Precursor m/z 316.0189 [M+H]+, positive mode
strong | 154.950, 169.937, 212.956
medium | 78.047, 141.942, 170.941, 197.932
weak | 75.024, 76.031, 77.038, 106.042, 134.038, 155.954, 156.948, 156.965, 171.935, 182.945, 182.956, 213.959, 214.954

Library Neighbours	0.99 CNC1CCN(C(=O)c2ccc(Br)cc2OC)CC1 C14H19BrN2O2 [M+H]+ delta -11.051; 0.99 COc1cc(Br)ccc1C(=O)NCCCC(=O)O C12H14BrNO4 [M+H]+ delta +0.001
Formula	C12H14BrNO4
Diagnostic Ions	77.038 = phenyl
Smiles	COc1cc(Br)ccc1C(=O)NCC(C)C(=O)O
Instrument	Bruker timsTOF Pro 2
Collision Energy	60 eV
Ccs	161.4
